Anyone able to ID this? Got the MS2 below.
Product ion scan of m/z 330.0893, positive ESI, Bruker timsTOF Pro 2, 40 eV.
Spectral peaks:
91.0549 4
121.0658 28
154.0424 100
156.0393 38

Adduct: [M+H-NH3]+
Precursor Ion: C18H17ClNO3+
Fragments: 154.0424 C8H9ClN+; 121.0658 C8H9O+; 91.0549 C7H7+
Formula: C18H19ClN2O3
Smiles: COc1cccc(CC(=O)NC(C)(C(N)=O)c2cccc(Cl)c2)c1
